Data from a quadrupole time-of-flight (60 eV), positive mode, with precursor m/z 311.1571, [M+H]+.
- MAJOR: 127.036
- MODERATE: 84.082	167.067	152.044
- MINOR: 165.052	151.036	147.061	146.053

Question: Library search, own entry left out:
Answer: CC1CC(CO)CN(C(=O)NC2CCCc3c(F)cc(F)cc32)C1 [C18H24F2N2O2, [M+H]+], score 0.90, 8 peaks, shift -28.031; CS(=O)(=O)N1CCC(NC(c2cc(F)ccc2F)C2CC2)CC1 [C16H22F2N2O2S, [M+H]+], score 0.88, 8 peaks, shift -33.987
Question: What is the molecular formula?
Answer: C16H20F2N2O2
Question: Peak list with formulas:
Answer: 167.067 C10H9F2+, 165.052 C10H7F2+, 152.044 C9H6F2+, 127.036 C7H5F2+, 84.082 C5H10N+
Question: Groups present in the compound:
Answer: alcohol; urea; benzene ring; aryl fluoride
Question: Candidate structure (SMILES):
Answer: O=C(NC1CCCc2c(F)cc(F)cc21)NC1CCCC1O
